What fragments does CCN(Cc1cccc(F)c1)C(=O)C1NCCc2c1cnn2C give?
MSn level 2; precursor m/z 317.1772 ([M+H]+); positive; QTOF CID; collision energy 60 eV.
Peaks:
80.0506 22
82.0662 34
107.0610 26
109.0456 95
109.0771 495
119.0614 23
121.0652 22
136.0876 999
Ion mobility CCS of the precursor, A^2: 176.9
